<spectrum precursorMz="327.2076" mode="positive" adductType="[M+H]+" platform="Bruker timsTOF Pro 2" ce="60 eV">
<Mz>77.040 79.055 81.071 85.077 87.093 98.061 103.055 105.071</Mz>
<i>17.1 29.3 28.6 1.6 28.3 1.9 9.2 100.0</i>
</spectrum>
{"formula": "C20H26N2O2", "smiles": "Cc1ccc(CC(=O)N2CCN(C(=O)C3CC=CCC3)CC2)cc1"}
